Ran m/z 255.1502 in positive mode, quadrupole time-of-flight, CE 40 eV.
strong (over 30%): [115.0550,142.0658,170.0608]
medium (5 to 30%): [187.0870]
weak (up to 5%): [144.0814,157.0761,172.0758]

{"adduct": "[M+H]+", "neutral_mass": "254.1419", "precursor_ion": "C16H19N2O+", "fragments": "187.0870 C11H11N2O+; 170.0608 C11H8NO+; 144.0814 C10H10N+; 142.0658 C10H8N+", "formula": "C16H18N2O", "rdbe": "9", "groups": "amide; benzene ring; pyridine", "smiles": "Cc1c(C(=O)NC(C)C2CC2)cnc2ccccc12"}
